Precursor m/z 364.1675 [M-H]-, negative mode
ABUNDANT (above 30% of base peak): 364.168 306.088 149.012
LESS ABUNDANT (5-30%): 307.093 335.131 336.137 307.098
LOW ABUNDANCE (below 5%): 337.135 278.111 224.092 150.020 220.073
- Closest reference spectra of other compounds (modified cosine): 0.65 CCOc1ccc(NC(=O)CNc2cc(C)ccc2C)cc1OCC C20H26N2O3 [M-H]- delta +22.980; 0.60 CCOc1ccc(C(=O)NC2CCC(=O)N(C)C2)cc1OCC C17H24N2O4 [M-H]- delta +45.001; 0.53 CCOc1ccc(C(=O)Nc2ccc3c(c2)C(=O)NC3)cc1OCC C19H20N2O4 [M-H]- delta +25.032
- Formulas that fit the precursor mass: C14H28F4NO3P (+1.3 ppm), C21H23N3O3 (+2.3 ppm), C14H28FN5OS2 (+7.8 ppm); 53 CHNOPSFCl formulas within 10 ppm
- Elemental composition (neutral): C21H23N3O3
- Main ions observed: 336.137 C19H18N3O3-; 335.131 C19H17N3O3-; 306.088 C17H12N3O3-
- Tentative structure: CCOc1ccc(OCC)c(NC(=O)c2ccc(Cn3cccn3)cc2)c1
- Compound: N-(2,5-diethoxyphenyl)-4-[(1H-pyrazol-1-yl)methyl]benzamide
- MS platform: Bruker timsTOF Pro 2
- Energy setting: stepped 20/40/60 eV
- Collision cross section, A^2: 200.1
